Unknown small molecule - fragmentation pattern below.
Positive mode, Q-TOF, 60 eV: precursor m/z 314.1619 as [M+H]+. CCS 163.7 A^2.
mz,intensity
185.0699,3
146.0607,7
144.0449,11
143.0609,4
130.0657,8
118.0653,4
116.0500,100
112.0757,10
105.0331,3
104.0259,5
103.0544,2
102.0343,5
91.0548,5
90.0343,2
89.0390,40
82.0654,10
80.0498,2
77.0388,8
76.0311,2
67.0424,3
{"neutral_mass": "313.1539", "formula": "C16H19N5O2", "rdbe": "10", "smiles": "c1ccc(C(=O)N2CC3OCCN(C)C3C2)c(-n2ccnn2)c1"}
